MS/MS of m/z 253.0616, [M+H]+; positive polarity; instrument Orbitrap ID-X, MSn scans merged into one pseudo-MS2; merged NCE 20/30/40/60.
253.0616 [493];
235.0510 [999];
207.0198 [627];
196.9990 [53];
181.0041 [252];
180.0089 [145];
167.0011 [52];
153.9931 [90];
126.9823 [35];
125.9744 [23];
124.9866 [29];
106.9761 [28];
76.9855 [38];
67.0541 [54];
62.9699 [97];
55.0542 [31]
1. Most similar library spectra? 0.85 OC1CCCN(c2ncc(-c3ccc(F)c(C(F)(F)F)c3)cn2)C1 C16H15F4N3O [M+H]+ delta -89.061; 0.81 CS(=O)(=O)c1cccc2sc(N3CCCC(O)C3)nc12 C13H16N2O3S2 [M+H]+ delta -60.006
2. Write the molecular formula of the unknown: C9H11F3N2OS
3. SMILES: OC1CCCN(c2ncc(C(F)(F)F)s2)C1
